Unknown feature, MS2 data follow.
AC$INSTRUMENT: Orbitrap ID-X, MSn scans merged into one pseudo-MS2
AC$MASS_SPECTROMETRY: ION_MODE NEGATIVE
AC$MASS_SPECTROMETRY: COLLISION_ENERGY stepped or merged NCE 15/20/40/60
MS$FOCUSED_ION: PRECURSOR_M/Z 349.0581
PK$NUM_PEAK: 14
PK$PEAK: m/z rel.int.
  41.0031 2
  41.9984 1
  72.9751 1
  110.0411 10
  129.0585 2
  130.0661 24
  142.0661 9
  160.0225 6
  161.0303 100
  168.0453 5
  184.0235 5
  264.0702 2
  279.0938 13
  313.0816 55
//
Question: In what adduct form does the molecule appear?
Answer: [M+Cl]-
Question: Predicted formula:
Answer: C17H15FN2OS
Question: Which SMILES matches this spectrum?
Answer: Cc1[nH]c2ccccc2c1SCC(=O)Nc1ccc(F)cc1
